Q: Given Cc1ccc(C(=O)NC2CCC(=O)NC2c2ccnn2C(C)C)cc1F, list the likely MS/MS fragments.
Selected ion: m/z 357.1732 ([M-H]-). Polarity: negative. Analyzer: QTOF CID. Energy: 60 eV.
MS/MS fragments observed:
intense (> 30 %):
109.0462, 89.0401
moderate (5–30 %):
174.0726, 162.0681, 120.0565, 134.0399
faint (≤ 5 %):
114.0352, 96.0575, 67.0298, 94.0298
CCS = 190.1
